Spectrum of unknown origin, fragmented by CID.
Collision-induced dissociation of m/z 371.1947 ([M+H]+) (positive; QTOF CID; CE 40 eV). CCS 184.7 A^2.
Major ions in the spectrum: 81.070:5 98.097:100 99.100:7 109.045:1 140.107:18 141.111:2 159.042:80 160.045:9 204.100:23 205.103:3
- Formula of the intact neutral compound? C19H25F3N2O2
- Annotation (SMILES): CCN(Cc1ccc(C(F)(F)F)cc1)C(=O)C(CC1CCC1)NC(C)=O
